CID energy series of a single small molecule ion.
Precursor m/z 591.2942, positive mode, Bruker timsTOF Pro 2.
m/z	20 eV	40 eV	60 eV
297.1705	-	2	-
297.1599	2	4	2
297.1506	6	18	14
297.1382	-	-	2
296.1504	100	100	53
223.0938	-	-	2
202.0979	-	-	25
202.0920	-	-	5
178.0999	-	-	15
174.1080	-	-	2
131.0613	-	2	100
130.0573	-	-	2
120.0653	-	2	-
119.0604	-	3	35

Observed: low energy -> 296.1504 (C16H18N5O+) base peak; high energy -> 131.0613 (C8H7N2+) base peak.
Note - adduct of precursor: [2M+H]+. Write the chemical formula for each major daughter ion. 296.1504 C16H18N5O+, 131.0613 C8H7N2+, 119.0604 C7H7N2+. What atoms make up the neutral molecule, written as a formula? C16H17N5O. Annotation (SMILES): CN(C)C(=O)c1ccnc(NCc2cnc3ccccn23)c1.
